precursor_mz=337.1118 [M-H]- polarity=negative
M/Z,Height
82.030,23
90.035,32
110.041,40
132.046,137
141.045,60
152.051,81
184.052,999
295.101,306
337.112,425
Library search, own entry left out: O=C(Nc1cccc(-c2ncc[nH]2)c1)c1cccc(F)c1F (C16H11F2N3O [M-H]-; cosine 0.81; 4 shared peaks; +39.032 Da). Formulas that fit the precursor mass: C18H15FN4O2 (+3.5 ppm), C12H23ClF4N2S (-4.7 ppm), C13H15F5N4O (+7.3 ppm); 73 CHNOPSFCl formulas within 10 ppm. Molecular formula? C18H15FN4O2. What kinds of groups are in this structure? amide, benzene ring, imidazole, aryl fluoride. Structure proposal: c1c(NC(=O)c2cc(NC(C)=O)ccc2F)cccc1-c1ncc[nH]1. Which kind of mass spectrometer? Bruker timsTOF Pro 2. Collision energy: stepped 20/40/60 eV. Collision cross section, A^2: 186.3.
